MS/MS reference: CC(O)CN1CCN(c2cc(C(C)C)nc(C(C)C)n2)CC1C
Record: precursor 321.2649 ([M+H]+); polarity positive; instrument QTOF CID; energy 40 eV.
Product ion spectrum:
strong (>30%): 321.2655 [C18H33N4O+]
medium (5-30%): 220.1813 [C13H22N3+] 206.1656 [C12H20N3+] 192.1501 [C11H18N3+] 178.1385 165.1392 [C10H17N2+]
weak (<5%): 261.2073 [C15H25N4+] 248.2101 247.1936 [C14H23N4+] 246.1966 [C15H24N3+] 194.1650 [C11H20N3+] 191.1417 180.1500 [C10H18N3+] 179.1544 179.1410
Collision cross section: 189.0
